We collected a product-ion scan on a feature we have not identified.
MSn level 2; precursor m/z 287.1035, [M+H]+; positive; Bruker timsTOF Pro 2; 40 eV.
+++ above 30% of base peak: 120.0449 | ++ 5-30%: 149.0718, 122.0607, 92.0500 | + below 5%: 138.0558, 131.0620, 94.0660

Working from [M+H]+: M = 287.1035 - 1.0073 = 286.0962 Da.
Accurate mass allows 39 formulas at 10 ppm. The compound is C15H14N2O4 (+3.0 ppm, 10 rings plus double bonds).
The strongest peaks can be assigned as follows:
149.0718 C8H9N2O+, loss of C7H6O3
122.0607 C7H8NO+, loss of C8H7NO3
120.0449 C7H6NO+, loss of C8H9NO3
92.0500 C6H6N+, loss of C9H9NO4
Give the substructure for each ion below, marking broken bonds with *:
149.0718 *CN(*)C(=O)c1cnccc1C
122.0607 *C(=O)c1cnccc1C
120.0449 *C(=O)c1cnccc1C
92.0500 *c1cnccc1C
Identified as Cc1ccncc1C(=O)N1CCc2occc2C1C(=O)O (molecular formula C15H14N2O4).
